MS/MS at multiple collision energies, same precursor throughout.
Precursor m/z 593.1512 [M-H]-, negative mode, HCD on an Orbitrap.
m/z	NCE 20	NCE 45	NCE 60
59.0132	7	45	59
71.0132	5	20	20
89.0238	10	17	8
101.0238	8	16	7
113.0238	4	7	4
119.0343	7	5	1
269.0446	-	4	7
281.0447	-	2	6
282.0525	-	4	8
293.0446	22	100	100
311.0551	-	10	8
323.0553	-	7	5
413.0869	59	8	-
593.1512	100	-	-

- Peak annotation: 413.0869 C21H17O9-, 293.0446 C17H9O5-, 101.0238 C4H5O3-, 89.0238 C3H5O3-, 71.0132 C3H3O2-, 59.0132 C2H3O2-
- Write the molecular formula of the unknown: C27H30O15
- Biosynthetic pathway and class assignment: Shikimates and Phenylpropanoids / Flavonoids / Flavones
- Can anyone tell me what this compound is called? Meloside A
- Any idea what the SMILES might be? O=c1cc(-c2ccc(O)cc2)oc2cc(O)c(C3OC(CO)C(O)C(O)C3OC3OC(CO)C(O)C(O)C3O)c(O)c12
- What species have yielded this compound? Cucumis sativus, Cucumis melo
